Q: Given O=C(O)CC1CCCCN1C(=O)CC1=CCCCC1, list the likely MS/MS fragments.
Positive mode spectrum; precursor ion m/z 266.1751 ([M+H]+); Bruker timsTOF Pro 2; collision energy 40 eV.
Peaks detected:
- Strong: 84.081,95.086,128.071
- Medium: 81.071,144.103
- Weak: 79.055,93.070,126.092
CCS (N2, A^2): 162.3
